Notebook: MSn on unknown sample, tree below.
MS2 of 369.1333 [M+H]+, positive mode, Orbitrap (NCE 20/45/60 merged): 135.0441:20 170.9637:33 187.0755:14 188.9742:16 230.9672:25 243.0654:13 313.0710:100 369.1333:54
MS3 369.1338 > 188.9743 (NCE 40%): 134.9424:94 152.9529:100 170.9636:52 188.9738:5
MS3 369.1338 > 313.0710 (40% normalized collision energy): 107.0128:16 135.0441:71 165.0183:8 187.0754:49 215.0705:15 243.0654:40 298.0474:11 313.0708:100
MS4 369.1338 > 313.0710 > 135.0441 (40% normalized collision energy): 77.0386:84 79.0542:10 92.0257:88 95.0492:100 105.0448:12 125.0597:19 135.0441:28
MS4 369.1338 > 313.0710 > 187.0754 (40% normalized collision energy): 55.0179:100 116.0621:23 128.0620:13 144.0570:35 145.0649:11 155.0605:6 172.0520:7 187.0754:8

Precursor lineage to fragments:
C21H21O6+ -(C4H8)-> C17H13O6+
{"formula": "C21H20O6", "class": "Phenylpropanoids and polyketides > Flavonoids > Flavones", "np_class": "Shikimates and Phenylpropanoids > Flavonoids", "name": "Anhydroicaritin", "smiles": "c1cc(OC)ccc1-c1oc2c3c(cc(O)c2c(=O)c1O)OC(C)(C)CC3"}
